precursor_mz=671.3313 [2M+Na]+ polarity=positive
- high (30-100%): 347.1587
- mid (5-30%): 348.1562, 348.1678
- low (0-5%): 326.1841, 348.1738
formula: C17H20N6O
fragments: 347.1587 C17H20N6NaO+
rdbe: 11
instrument: Bruker timsTOF Pro 2
collision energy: 40 eV
ccs: 282.6
